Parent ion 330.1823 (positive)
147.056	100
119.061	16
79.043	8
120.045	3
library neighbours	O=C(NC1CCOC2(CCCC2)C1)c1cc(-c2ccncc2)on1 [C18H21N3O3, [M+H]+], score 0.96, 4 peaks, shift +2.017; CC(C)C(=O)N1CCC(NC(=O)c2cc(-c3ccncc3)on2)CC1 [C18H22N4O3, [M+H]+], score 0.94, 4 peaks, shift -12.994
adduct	[M+H]+
neutral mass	329.1739
candidate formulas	C18H23N3O3 (+3.3 ppm), C12H24N7O2P (+6.4 ppm), C15H25ClFN5 (-9.8 ppm); 35 CHNOPSFCl formulas within 10 ppm
formula	C18H23N3O3
groups	amide, pyridine
smiles	CC(C)OC1CCC(NC(=O)c2cc(-c3ccncc3)on2)CC1
instrument	Bruker timsTOF Pro 2
collision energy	40 eV
ccs	201.4
